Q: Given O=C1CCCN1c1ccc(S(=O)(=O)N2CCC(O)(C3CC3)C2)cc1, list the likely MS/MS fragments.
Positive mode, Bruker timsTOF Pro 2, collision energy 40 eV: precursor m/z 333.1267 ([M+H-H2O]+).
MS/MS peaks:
• 92.0497=22
• 104.0502=53
• 115.0556=27
• 117.0577=79
• 117.0725=26
• 132.0449=50
• 132.0809=85
• 160.0764=1000
• 176.0710=389
• 188.0828=41
• 224.0394=35
